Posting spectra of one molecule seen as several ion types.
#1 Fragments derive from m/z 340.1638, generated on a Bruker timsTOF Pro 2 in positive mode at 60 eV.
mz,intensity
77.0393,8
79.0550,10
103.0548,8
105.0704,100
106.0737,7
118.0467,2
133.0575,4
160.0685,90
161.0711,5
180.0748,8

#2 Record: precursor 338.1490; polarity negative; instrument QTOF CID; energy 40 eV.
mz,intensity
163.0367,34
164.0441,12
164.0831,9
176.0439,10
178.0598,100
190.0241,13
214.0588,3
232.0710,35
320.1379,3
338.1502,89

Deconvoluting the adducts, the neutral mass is 339.1565 from 340.1638 as [M+H]+; 339.1563 from 338.1490 as [M-H]-.
Formula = C17H20F3N3O
Fragments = from the [M-H]- precursor, 232.0710 C9H9F3N3O-; 190.0241 C6H3F3N3O-; 178.0598 C6H7F3N3-; 176.0439 C6H5F3N3-; 164.0441 C5H5F3N3-
Smiles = C(F)(F)(F)c1nn(C)c(NC(=O)C(C)Cc2ccc(C)cc2)c1C
